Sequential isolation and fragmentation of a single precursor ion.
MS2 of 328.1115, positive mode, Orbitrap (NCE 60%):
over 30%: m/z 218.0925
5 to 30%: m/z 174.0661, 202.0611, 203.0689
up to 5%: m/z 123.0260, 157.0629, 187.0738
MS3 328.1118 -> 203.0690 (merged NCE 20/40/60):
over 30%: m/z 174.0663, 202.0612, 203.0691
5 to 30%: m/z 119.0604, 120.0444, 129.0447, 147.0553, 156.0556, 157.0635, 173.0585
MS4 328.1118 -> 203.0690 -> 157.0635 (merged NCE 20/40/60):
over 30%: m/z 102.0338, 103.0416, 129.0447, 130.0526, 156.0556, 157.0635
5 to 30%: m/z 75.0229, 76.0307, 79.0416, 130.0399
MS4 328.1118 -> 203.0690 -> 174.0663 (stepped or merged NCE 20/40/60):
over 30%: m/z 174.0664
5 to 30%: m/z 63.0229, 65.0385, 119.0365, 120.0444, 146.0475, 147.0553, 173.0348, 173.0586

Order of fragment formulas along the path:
C17H18N3O2S+ -(C7H9S)-> C10H9N3O2+ -(CH2O2)-> C9H7N3+
C17H18N3O2S+ -(C7H9S)-> C10H9N3O2+ -(CHO)-> C9H8N3O+
ADDUCT	[M+H]+
FORMULA	C17H17N3O2S
SMILES	COc1cc2ncnc(N3CCc4sccc4C3)c2cc1OC
